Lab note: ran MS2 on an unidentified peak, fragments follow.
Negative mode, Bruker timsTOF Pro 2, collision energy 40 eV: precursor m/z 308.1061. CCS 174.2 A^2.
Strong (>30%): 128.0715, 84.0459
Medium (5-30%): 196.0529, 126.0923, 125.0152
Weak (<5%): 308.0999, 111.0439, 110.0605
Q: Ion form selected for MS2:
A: [M-H]-
Q: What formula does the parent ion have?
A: C16H19ClNO3-
Q: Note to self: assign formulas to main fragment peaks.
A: 196.0529 C10H11ClNO-, 128.0715 C6H10NO2-, 126.0923 C7H12NO-, 125.0152 C7H6Cl-, 84.0459 C4H6NO-
Q: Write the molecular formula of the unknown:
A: C16H20ClNO3
Q: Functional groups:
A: carboxylic acid; amide; benzene ring; aryl chloride
Q: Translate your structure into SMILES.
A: c1cc(CCCC(=O)NC2CC(CC(=O)O)C2)ccc1Cl
Q: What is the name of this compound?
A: 2-{3-[4-(4-chlorophenyl)butanamido]cyclobutyl}acetic acid
